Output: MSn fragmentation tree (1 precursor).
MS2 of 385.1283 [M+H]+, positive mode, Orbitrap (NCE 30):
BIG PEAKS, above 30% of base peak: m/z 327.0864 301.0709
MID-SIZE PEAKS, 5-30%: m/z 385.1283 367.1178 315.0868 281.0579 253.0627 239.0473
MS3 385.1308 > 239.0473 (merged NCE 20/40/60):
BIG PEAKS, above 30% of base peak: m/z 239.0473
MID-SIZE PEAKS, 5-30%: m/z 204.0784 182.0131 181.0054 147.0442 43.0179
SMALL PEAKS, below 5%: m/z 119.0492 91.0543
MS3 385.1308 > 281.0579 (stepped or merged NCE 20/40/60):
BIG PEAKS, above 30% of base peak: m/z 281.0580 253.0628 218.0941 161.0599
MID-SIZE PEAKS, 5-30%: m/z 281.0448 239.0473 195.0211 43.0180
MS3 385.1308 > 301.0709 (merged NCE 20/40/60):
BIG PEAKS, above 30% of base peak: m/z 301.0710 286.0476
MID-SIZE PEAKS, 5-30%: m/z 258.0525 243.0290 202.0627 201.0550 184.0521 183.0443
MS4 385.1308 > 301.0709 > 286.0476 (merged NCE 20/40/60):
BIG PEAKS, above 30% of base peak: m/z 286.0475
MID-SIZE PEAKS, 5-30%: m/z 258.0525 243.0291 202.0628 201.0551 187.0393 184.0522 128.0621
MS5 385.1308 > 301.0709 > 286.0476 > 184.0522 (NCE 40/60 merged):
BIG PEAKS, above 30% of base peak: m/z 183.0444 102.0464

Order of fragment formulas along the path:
C21H21O7+ -(C5H8O)-> C16H13O6+ -(CH3)-> C15H10O6+
Question: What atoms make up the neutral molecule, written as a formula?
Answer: C21H20O7
Question: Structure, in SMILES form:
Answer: COc1c2c(c(O)c3c(=O)c4c(OC)cccc4oc13)C1CCCC(C)(O2)O1
